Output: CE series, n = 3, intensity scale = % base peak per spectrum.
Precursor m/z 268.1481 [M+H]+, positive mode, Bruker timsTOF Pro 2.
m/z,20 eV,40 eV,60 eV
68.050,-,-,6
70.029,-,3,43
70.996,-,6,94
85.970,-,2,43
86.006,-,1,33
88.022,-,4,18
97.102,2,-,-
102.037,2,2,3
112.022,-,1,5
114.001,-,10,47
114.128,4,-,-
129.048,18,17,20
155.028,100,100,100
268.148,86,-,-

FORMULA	C13H21N3OS
SMILES	Cc1nc(C)c(NC(=O)NCC2(C)CCCC2)s1
NAME	3-(2,4-dimethyl-1,3-thiazol-5-yl)-1-[(1-methylcyclopentyl)methyl]urea
